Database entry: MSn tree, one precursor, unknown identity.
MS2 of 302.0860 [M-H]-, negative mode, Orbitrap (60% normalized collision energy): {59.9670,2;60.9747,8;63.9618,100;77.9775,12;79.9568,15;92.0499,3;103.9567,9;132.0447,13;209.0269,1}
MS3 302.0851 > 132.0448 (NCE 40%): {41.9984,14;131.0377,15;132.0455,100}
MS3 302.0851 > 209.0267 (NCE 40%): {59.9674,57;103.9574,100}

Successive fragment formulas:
C16H16NO3S- -(C8H10O2S)-> C8H6NO-
C16H16NO3S- -(C6H7N)-> C10H9O3S-
1. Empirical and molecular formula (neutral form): C16H17NO3S
2. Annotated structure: Cc1ccc(CS(=O)(=O)CC(=O)Nc2ccccc2)cc1
